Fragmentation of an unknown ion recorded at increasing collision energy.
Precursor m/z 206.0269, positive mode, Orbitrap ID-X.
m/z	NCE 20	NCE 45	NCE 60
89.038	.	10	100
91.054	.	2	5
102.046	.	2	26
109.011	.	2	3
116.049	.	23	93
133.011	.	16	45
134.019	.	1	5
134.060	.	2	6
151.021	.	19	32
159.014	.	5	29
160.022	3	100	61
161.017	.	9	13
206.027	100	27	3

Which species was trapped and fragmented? [M+H]+. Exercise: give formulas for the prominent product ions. 160.022 C9H6NS+; 159.014 C9H5NS+. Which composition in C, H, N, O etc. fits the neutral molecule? C10H7NO2S. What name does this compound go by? 4-PHENYLTHIAZOLE-2-CARBOXYLIC ACID. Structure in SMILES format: O=C(O)c1nc(-c2ccccc2)cs1.
